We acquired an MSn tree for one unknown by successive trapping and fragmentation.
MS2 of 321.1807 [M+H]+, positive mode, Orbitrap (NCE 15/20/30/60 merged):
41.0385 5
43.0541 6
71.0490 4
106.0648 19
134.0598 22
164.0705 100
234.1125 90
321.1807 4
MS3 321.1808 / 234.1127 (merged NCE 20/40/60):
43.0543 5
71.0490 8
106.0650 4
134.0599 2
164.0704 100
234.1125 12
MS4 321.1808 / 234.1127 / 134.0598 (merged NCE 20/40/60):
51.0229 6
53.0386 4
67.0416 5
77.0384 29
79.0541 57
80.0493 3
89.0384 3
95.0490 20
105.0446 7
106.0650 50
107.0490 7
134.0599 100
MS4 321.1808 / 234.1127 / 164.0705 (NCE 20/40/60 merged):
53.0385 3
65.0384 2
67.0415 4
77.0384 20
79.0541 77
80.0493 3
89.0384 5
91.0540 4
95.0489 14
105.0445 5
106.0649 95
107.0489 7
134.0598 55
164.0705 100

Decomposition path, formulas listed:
C17H25N2O4+, minus C4H9NO gives C13H16NO3+, minus C5H8O2 gives C8H8NO+
C17H25N2O4+, minus C4H9NO gives C13H16NO3+, minus C4H6O gives C9H10NO2+
Question: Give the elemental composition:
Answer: C17H24N2O4
Question: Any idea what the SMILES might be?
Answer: CC(C)C(=O)NCC(c1ccc2c(c1)OCO2)N1CCOCC1
